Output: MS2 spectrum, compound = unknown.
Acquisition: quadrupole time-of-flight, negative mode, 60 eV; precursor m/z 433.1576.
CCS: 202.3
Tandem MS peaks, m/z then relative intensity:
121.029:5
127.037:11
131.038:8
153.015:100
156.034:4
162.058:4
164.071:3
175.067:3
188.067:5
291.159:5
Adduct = [M+HCOO]-
Formula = C21H22F2N2O3
Smiles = COc1cc(C(=O)N2CCN(C(=O)Cc3ccc(F)c(F)c3)CC2)ccc1C
